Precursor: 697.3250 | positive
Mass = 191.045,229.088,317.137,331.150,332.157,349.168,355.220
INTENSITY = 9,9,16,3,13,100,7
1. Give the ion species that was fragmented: [2M+H]+
2. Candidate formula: C17H21FN4O3
3. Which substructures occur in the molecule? amide, methoxy, benzene ring, morpholine, aryl fluoride
4. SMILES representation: COCC1CN(C(=O)c2cnn(-c3ccc(F)cc3)n2)CC(C)(C)O1
5. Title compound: 4-[2-(4-fluorophenyl)-2H-1,2,3-triazole-4-carbonyl]-6-(methoxymethyl)-2,2-dimethylmorpholine
6. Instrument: Bruker timsTOF Pro 2
7. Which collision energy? 40 eV
8. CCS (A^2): 253.2
